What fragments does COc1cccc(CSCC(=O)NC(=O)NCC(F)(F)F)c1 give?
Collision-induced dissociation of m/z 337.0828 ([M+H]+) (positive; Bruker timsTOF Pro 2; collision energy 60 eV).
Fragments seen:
MAJOR (30-100%)	91.0547 [C7H7+] / 121.0653 [C8H9O+]
MODERATE (5-30%)	77.0387 [C6H5+] / 77.0429 / 79.0509 / 106.0409 [C7H6O+]
MINOR (0-5%)	78.0476 / 104.0580
CCS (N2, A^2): 161.3
